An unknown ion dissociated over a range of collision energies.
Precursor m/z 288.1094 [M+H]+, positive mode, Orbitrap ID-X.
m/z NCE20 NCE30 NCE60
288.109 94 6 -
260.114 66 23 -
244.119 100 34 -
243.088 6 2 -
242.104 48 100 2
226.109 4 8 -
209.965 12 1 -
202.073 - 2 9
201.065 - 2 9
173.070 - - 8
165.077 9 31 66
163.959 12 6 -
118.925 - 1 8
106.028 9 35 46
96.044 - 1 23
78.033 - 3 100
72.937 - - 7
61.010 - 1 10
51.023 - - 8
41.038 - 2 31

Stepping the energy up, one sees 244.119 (C12H14N5O+) lose its lead to 78.033 (C5H4N+).
1. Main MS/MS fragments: 260.114 C12H14N5O2+, 244.119 C12H14N5O+, 242.104 C12H12N5O+, 165.077 C7H9N4O+, 106.028 C6H4NO+, 96.044 C5H6NO+, 78.033 C5H4N+, 41.038 C3H5+
2. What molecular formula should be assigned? C13H13N5O3
3. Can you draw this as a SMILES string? Cc1nnc(NC(=O)c2ccc(C(=O)O)nc2)n1C1CC1
